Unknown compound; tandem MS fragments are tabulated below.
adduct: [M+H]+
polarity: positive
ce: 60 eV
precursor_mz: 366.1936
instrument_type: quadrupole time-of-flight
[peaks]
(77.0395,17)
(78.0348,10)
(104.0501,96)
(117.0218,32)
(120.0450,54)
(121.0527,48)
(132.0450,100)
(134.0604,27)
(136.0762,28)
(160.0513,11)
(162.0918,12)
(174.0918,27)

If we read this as [M+H]+, the neutral should be 366.1936 - 1.0073 = 365.1863 Da.
Of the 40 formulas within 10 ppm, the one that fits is C20H23N5O2 (+3.1 ppm, RDBE 12).
Given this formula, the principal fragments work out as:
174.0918 C11H12NO+, loss of C9H12N4O
136.0762 C8H10NO+, loss of C12H14N4O
132.0450 C8H6NO+, loss of C12H18N4O
120.0450 C7H6NO+, loss of C13H18N4O
104.0501 C7H6N+, loss of C13H18N4O2
Substructure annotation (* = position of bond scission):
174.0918 *Oc1ccccc1N1CCC(*)CC1
120.0450 *N(*)c1ccccc1OC
All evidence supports C20H23N5O2 with the connectivity COc1ccccc1N1CCC(NC(=O)c2ccc3c(c2)nnn3C)CC1.
